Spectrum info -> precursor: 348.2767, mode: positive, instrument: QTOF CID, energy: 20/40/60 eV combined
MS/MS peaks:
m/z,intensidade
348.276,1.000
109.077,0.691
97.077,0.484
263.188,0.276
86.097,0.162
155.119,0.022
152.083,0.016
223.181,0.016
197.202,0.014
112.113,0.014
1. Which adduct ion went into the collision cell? [M+H]+
2. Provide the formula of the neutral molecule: C19H33N5O
3. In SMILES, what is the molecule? Cc1c(CNC(=O)NCC2(N3CCCCC3)CCCCC2)cnn1C
